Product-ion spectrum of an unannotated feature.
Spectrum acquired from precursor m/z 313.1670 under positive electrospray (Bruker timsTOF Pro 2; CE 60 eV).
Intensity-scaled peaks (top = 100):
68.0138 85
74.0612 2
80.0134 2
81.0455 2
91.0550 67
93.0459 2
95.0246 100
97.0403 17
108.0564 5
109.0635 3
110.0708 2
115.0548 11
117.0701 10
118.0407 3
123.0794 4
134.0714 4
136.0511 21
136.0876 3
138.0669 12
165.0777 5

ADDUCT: [M+H]+
NEUTRAL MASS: 312.1586
DIAGNOSTIC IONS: 91.0550 = benzyl/tropylium
FORMULA: C17H20N4O2
RDBE: 10
GROUPS: amide, aniline nitrogen, benzene ring, morpholine, pyrimidine
SMILES: Cc1ncc(C(=O)N2CCOC(Cc3ccccc3)C2)c(N)n1
